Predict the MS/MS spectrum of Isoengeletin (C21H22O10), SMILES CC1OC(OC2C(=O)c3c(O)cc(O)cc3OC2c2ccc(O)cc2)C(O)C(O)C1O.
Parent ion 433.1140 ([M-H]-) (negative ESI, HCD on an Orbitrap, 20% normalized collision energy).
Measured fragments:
# +++ 30-100%
433.116 [C21H21O10-], 269.046 [C15H9O5-], 287.057 [C15H11O6-]
# ++ 5-30%
286.049 [C15H10O6-], 178.999 [C8H3O5-], 151.004 [C7H3O4-], 180.007 [C8H4O5-], 259.062 [C14H11O5-]
